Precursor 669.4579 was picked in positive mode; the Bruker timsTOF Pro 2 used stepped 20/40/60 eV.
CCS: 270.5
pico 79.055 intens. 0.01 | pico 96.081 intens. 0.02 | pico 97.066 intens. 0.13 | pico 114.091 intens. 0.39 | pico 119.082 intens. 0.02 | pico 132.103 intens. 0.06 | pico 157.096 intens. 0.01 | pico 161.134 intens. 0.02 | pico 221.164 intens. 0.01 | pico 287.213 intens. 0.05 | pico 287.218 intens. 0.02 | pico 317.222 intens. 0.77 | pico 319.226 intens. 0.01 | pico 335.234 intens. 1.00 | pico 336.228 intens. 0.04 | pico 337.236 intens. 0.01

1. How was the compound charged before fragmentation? [2M+H]+
2. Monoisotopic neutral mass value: 334.2256
3. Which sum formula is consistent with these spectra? C19H30N2O3
4. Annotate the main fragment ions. 335.234 C19H31N2O3+, 317.222 C19H29N2O2+, 114.091 C6H12NO+
5. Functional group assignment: alcohol, urea, benzene ring
6. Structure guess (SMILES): CCc1ccc(C(C)(C)CNC(=O)NCC2(O)CCOCC2)cc1
